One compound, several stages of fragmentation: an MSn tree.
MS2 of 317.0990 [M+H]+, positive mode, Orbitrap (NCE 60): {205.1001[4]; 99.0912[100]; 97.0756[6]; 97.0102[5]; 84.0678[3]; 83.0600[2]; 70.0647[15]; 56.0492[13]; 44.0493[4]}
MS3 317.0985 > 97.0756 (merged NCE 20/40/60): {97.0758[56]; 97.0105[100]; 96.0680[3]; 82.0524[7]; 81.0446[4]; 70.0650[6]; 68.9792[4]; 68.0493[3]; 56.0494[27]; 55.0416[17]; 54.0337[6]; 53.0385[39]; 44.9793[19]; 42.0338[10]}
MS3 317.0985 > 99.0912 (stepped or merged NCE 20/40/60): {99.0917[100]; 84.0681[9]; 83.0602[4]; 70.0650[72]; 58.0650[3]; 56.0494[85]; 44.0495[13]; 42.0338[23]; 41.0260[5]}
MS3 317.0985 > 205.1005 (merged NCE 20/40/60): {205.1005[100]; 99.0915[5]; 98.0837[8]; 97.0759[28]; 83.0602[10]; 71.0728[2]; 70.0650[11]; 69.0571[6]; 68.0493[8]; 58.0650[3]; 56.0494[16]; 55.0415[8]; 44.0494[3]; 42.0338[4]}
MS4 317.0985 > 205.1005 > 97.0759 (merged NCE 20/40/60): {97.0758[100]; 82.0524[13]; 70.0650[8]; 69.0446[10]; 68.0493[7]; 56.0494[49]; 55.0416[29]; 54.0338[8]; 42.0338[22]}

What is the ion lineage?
C13H21N2O3S2+ -(C8H12O3S2)-> C5H9N2+
C13H21N2O3S2+ -(C8H10O3S2)-> C5H11N2+
C13H21N2O3S2+ -(C5H4OS)-> C8H17N2O2S+ -(C3H8O2S)-> C5H9N2+
1. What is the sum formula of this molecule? C13H20N2O3S2
2. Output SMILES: CCCS(=O)(=O)N1CCN(CC(=O)c2cccs2)CC1
